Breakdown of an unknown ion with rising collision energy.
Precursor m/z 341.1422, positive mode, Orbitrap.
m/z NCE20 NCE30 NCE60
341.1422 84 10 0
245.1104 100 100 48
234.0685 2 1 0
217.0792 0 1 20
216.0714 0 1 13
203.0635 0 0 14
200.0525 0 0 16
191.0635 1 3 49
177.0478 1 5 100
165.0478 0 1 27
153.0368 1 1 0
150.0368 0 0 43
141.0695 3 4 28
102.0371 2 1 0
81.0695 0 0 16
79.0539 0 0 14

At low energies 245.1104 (C14H17N2S+) dominates the spectrum; 177.0478 (C9H9N2S+) does so at high energies.
Question: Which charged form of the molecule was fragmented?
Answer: [M+H]+
Question: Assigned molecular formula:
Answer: C18H20N4OS
Question: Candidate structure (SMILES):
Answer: Cc1ccc2nc(N3CCC(COc4cnccn4)CC3)sc2c1
